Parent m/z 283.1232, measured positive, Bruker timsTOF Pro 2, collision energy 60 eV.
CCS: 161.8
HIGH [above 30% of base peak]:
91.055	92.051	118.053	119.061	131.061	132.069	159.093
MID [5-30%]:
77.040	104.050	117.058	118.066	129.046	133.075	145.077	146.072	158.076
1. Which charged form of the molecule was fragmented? [M+H]+
2. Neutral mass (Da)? 282.1150
3. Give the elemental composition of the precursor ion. C12H19N4O2S+
4. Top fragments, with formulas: 131.061 C8H7N2+, 119.061 C7H7N2+, 118.053 C7H6N2+
5. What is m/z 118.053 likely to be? C7H6N2+
6. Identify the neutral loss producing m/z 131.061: C4H12N2O2S
7. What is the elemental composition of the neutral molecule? C12H18N4O2S
8. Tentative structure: CCn1c(CNS(=O)(=O)N(C)C)nc2ccccc21
9. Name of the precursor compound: {[(1-ethyl-1H-1,3-benzodiazol-2-yl)methyl]sulfamoyl}dimethylamine
